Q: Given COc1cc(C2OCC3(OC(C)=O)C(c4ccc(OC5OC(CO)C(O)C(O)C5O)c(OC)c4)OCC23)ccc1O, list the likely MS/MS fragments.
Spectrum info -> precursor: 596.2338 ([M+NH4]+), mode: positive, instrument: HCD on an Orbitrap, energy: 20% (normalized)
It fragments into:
137.060:6[C8H9O2+] 187.076:9[C12H11O2+] 203.071:8[C12H11O3+] 205.086:15[C12H13O3+] 233.081:100[C13H13O4+] 327.123:9[C19H19O5+] 339.123:17[C20H19O5+] 357.134:36[C20H21O6+]
